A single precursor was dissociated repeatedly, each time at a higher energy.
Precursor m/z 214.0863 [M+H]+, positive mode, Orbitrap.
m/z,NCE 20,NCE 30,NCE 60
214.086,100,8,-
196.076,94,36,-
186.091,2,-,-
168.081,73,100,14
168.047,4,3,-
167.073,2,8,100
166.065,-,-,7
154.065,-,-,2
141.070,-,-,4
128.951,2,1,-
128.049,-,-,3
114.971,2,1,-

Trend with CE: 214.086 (C13H12NO2+) dominant early, 167.073 (C12H9N+) dominant late.
Main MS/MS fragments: 196.076 C13H10NO+, 168.081 C12H10N+, 167.073 C12H9N+. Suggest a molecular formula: C13H11NO2. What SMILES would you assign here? O=C(O)C1(c2nccc3ccccc23)CC1.
